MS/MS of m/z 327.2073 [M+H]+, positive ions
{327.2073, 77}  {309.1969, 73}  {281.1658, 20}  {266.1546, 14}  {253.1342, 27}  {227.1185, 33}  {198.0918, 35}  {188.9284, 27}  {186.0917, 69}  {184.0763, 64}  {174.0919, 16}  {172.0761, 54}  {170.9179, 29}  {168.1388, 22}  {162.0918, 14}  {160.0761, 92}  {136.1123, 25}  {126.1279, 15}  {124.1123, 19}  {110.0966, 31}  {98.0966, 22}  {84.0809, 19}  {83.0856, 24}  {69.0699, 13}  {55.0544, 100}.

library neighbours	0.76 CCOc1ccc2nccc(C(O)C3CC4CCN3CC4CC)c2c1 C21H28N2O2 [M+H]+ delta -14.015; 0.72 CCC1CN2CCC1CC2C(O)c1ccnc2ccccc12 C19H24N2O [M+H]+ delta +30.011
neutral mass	326.1994
candidate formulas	C13H26N8S (-0.3 ppm), C20H26N2O2 (+1.8 ppm), C18H31O3P (-3.2 ppm), C19H31ClO2 (-3.8 ppm); 14 CHNOPSFCl formulas within 5 ppm
formula	C20H26N2O2
precursor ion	C20H27N2O2+
fragments	309.1969 C20H25N2O+; 186.0917 C12H12NO+; 184.0763 C12H10NO+; 160.0761 C10H10NO+; 55.0544 C4H7+
np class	Alkaloids / Tryptophan alkaloids
smiles	CCC1CN2CCC1CC2C(O)c1ccnc2ccc(OC)cc12
main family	Rubiaceae
instrument	Orbitrap ID-X
collision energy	NCE 45
